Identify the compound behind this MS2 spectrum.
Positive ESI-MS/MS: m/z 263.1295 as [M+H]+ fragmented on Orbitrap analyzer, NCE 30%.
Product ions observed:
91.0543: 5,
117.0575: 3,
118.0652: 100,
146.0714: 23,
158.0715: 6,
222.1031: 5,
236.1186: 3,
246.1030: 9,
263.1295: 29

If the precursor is [M+H]+, then M = 263.1295 - 1.0073 = 262.1222 Da.
My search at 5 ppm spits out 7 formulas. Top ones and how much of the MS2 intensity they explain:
C16H14N4 +1.4 ppm, 100%
C8H15F5N4 +2.0 ppm, 15%
C13H15FN4O -2.9 ppm, 89%
C16H14N4 was retained as the molecular formula: +1.4 ppm, RDBE 12, best fragment agreement.
Top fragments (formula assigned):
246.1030 C16H12N3+, loss of ammonia (H3N)
158.0715 C9H8N3+, loss of C7H7N
146.0714 C8H8N3+, loss of C8H7N
118.0652 C8H8N+, loss of C8H7N3
91.0543 C7H7+, loss of C9H8N4
These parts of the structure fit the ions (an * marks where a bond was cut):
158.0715 *C(*)Nc1ncnc2ccccc12
146.0714 *Nc1ncnc2ccccc12
118.0652 *C1CC1c1cccnc1
Note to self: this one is c1nc(NC2CC2c2cccnc2)c2ccccc2n1, C16H14N4.
